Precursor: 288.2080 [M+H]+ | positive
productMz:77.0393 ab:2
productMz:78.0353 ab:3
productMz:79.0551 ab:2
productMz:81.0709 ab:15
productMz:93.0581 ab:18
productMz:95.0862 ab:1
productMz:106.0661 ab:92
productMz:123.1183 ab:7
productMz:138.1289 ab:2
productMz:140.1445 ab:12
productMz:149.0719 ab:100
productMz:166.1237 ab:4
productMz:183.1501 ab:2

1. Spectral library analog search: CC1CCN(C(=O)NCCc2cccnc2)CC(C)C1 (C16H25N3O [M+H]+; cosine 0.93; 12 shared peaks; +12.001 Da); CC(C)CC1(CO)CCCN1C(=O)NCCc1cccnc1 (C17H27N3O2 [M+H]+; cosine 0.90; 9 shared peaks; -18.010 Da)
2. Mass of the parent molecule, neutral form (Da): 287.1998
3. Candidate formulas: C14H26FN3O2 (-0.6 ppm), C15H30NO2P (-2.4 ppm), C16H30ClNO (-3.0 ppm), C17H25N3O (+3.3 ppm), C14H29N3OS (-8.4 ppm); 8 CHNOPSFCl formulas within 10 ppm
4. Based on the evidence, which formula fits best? C17H25N3O
5. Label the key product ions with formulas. 166.1237 C10H16NO+, 149.0719 C8H9N2O+, 140.1445 C9H18N+, 123.1183 C9H15+, 106.0661 C7H8N+, 93.0581 C6H7N+, 81.0709 C6H9+
6. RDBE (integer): 7
7. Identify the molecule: 2-methyl-N-[2-(pyridin-3-yl)ethyl]-octahydro-1H-indole-1-carboxamide
8. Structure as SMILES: CC1CC2CCCCC2N1C(=O)NCCc1cccnc1
9. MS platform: Bruker timsTOF Pro 2
10. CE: 40 eV
